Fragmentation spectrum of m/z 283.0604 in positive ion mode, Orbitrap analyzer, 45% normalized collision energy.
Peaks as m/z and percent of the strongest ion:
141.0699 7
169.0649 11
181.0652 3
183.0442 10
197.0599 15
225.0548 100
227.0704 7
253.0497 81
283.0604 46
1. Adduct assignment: [M+H]+
2. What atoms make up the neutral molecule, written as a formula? C16H10O5
3. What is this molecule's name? Pseudobaptigenin
4. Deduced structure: O=c1c(-c2ccc3c(c2)OCO3)coc2cc(O)ccc12
